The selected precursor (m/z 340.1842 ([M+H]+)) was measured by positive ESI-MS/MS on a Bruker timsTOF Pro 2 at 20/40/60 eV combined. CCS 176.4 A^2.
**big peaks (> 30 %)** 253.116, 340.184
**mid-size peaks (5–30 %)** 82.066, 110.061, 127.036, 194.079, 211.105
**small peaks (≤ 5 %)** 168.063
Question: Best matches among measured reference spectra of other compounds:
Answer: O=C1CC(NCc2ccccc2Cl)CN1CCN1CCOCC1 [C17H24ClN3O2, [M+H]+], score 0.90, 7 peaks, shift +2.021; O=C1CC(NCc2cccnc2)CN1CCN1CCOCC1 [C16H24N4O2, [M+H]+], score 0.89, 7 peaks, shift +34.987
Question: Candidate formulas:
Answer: C14H24F3N3O3 (-0.2 ppm), C15H28F2NO3P (-1.7 ppm), C17H23F2N3O2 (+3.2 ppm), C20H22FN3O (+6.6 ppm), C16H31ClFNOS (-8.8 ppm); 31 CHNOPSFCl formulas within 10 ppm
Question: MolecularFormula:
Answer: C17H23F2N3O2
Question: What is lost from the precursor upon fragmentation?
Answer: C4H9NO (morpholine) to 253.116
Question: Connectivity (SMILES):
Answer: O=C1CC(NCc2cc(F)ccc2F)CN1CCN1CCOCC1
